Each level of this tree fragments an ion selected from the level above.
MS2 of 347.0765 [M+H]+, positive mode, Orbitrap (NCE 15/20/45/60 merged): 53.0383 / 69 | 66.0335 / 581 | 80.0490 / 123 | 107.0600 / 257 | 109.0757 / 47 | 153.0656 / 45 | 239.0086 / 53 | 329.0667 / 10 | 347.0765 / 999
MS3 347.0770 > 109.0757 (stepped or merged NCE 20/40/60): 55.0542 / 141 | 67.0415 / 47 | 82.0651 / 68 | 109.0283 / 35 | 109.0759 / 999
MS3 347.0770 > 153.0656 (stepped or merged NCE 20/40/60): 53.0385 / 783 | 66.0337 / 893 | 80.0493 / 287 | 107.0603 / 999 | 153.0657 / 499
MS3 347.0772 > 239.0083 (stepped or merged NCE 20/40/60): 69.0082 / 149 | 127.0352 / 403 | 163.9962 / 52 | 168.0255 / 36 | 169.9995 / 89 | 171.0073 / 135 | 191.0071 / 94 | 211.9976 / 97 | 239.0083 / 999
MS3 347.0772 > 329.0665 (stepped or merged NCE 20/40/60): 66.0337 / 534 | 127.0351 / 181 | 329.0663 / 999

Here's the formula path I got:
C16H13F2N4OS+ -(C10H4F2N2OS)-> C6H9N2+
C16H13F2N4OS+ -(C6H8N2)-> C10H5F2N2OS+
C16H13F2N4OS+ -(H2O)-> C16H11F2N4S+
Which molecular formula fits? C16H12F2N4OS. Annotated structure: Cc1c(C)ncnc1C(=O)Nc1nc(-c2ccc(F)cc2F)cs1. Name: N-[4-(2,4-Difluorophenyl)-1,3-thiazol-2-yl]-5,6-dimethylpyrimidine-4-carboxamide.
